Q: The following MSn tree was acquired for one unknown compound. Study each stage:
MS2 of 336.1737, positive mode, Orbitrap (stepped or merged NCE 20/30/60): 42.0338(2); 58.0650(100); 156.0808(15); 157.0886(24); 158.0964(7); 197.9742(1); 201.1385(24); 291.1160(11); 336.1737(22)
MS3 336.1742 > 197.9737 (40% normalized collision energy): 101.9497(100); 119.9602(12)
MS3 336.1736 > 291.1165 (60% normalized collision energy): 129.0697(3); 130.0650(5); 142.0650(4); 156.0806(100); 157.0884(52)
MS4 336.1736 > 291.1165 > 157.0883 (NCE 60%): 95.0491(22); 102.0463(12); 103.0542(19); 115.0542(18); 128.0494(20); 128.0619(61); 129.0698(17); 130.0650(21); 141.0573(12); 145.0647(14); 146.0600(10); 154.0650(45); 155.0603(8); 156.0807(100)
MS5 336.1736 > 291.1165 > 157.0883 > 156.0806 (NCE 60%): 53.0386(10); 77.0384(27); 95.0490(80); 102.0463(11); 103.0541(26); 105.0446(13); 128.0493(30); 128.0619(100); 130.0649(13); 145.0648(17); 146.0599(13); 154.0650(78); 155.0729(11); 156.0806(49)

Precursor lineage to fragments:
C17H26N3O2S+ -(C2H7N)-> C15H19N2O2S+ -(C4H8NO2S)-> C11H11N+ -(H)-> C11H10N+
Precursor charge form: [M+H]+. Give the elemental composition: C17H25N3O2S. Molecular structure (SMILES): CN(C)CCc1c[nH]c2ccc(CS(=O)(=O)N3CCCC3)cc12. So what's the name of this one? Almotriptan.
